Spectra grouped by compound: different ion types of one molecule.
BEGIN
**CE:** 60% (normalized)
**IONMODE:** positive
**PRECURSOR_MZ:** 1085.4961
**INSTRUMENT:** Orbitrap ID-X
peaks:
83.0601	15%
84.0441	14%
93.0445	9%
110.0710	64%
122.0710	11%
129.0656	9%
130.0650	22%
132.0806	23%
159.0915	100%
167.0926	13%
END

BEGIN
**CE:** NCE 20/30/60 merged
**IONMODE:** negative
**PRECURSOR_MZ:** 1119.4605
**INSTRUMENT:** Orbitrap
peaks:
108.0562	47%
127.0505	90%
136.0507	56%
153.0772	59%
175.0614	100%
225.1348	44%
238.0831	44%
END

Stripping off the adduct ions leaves 1084.4888 from 1085.4961 as [M+H]+; 1084.4911 from 1119.4605 as [M+Cl]-.
Molecular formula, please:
C51H68N14O11S
Peak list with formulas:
from the [M+H]+ precursor, 159.0915 C10H11N2+, 132.0806 C9H10N+, 130.0650 C9H8N+, 110.0710 C5H8N3+, 83.0601 C4H7N2+
Which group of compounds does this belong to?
Organic acids and derivatives / Carboxylic acids and derivatives
Tentative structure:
CSCCC(NC(=O)C(Cc1ccccc1)NC(=O)C(Cc1cnc[nH]1)NC(=O)CNC(=O)C(NC(=O)C(C)NC(=O)C(Cc1c[nH]c2ccccc12)NC(=O)C(CCC(N)=O)NC(=O)C1CCC(=O)N1)C(C)C)C(N)=O
Identity:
litorin
Which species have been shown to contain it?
Litoria aurea
